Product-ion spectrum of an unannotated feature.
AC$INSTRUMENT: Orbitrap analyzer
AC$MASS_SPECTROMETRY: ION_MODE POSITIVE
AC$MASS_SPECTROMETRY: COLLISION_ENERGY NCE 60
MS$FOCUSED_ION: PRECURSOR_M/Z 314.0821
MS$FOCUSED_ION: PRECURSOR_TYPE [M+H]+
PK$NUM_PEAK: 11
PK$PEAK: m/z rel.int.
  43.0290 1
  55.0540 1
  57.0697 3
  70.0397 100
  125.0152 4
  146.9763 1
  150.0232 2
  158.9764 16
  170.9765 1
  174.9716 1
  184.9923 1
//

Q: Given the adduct [M+H]+, what is the neutral mass? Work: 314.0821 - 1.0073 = 313.0748 Da.
formula_candidates=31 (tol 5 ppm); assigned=C14H17Cl2N3O; error=-0.1 ppm; rdbe=7
Main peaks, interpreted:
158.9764 C7H5Cl2+, loss of C7H13N3O
125.0152 C7H6Cl+, loss of C7H12ClN3O; chlorobenzyl
70.0397 C2H4N3+, loss of C12H14Cl2O
Pieces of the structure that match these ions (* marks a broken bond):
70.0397 *n1cncn1
Hit: Hexaconazole, C14H17Cl2N3O, CCCCC(O)(Cn1cncn1)c1ccc(Cl)cc1Cl
Chemical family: Benzene and substituted derivatives / Halobenzenes
